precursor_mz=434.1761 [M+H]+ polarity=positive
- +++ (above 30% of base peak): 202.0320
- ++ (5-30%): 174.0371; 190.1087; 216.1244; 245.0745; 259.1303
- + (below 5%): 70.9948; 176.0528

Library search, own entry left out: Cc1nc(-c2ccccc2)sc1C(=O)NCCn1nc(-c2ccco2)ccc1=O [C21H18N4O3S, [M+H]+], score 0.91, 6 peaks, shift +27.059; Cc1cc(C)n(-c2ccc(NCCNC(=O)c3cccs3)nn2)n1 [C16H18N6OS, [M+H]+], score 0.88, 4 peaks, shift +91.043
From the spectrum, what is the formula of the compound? C22H23N7OS
Enter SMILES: Cc1cc(C)n(-c2cc(NCCNC(=O)c3sc(-c4ccccc4)nc3C)ncn2)n1
MS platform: Orbitrap ID-X
Collision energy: NCE 45%
